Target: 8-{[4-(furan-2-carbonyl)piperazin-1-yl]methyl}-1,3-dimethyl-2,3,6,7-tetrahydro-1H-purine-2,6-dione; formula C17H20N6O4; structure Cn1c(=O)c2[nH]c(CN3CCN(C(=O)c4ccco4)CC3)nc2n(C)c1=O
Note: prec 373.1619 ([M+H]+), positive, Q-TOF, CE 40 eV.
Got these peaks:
95.013: 477 [C5H3O2+]
108.055: 29
136.051: 306
138.055: 733 [C7H8NO2+]
164.071: 165 [C9H10NO2+]
181.098: 592 [C9H13N2O2+]
193.072: 1000 [C8H9N4O2+]
CCS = 182.2
